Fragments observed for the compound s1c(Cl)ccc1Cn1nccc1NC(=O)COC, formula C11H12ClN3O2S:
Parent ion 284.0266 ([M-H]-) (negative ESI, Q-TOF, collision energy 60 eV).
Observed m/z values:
(108.0225,100); (80.9796,91); (82.0386,64); (81.0331,54); (81.9749,50); (110.0028,50); (110.9909,37); (82.9947,24); (174.0161,22); (65.0132,22); (108.9996,21)
CCS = 173.1
